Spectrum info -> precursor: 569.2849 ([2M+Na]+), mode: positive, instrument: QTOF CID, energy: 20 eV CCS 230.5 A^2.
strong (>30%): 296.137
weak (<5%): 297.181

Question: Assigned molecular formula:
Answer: C15H19N3O2
Question: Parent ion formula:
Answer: C30H38N6NaO4+
